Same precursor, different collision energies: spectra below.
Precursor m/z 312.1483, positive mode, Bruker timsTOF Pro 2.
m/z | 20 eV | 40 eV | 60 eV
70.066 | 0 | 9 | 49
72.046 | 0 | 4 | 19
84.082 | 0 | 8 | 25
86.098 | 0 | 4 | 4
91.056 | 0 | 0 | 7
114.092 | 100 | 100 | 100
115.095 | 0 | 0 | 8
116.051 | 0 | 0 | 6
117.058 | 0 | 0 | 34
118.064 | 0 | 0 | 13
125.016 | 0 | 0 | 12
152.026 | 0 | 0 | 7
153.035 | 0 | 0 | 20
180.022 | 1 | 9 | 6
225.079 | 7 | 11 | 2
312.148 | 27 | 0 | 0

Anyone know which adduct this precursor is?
[M+H]+
What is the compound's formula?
C15H22ClN3O2
Output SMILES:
CN(C)C(=O)c1ccc(NCCN2CCOCC2)c(Cl)c1
